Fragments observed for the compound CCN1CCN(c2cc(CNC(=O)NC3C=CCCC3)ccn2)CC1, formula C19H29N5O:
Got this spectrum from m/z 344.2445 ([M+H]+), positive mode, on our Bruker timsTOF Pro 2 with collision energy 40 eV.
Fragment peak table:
HIGH [over 30%]: [176.0823 [C9H10N3O+]]
MID [5 to 30%]: [148.0872 [C8H10N3+],193.1084 [C9H13N4O+],202.0979 [C11H12N3O+],273.1716 [C15H21N4O+]]
LOW [up to 5%]: [98.0968 [C6H12N+],134.0836 [C8H10N2+],150.1030 [C8H12N3+],204.1136 [C11H14N3O+]]
CCS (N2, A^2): 194.5
